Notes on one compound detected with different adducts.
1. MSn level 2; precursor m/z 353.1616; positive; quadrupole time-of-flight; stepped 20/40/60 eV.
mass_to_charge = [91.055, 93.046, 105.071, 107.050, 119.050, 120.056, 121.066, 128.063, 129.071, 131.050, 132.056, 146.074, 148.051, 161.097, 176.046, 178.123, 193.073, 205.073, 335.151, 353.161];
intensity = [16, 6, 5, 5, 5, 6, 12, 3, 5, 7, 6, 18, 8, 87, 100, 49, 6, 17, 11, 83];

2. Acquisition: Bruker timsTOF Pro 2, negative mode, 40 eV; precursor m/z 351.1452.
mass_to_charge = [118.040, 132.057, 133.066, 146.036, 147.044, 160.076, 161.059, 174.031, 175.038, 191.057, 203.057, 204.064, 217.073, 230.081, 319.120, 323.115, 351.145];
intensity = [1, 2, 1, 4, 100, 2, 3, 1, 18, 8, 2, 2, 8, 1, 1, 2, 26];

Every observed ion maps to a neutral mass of 352.1543 from 353.1616 as [M+H]+, 352.1525 from 351.1452 as [M-H]-.
Q: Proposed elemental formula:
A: C19H20N4O3
Q: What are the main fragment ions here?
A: from the [M-H]- precursor, 217.073 C10H9N4O2-, 191.057 C8H7N4O2-, 147.044 C9H7O2-, 146.036 C7H4N3O-
Q: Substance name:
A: 5-[2-(2-methoxyphenyl)pyrrolidine-1-carbonyl]-1-methyl-1H-pyrazolo[3,4-b]pyridin-4-ol
Q: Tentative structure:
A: COc1ccccc1C1CCCN1C(=O)c1cnc2c(cnn2C)c1O
